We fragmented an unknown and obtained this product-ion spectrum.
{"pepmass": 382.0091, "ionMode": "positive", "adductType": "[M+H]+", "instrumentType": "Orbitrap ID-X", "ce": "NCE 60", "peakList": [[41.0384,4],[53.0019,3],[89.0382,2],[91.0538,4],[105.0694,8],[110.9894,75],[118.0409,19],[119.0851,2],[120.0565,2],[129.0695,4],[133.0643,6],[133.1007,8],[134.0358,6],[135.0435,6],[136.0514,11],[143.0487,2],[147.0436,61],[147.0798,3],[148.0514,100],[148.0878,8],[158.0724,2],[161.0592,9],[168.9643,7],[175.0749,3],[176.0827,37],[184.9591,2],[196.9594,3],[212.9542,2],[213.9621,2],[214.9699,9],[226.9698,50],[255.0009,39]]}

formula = C16H16BrNO3S
smiles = CC(NC(=O)c1cccs1)c1cc2c(cc1Br)OCCCO2
